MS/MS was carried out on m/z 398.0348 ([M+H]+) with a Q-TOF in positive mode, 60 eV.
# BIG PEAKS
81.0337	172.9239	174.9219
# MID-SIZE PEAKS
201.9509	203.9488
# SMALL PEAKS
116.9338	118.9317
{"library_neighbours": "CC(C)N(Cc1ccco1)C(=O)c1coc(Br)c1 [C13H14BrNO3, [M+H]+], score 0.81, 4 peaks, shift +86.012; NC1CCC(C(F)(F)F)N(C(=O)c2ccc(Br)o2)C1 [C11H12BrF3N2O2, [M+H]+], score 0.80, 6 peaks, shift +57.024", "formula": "C15H16BrN3O5", "groups": "amide; furan; aryl bromide", "smiles": "CC(NC(=O)CNC(=O)c1ccc(Br)o1)C(=O)NCc1ccco1"}
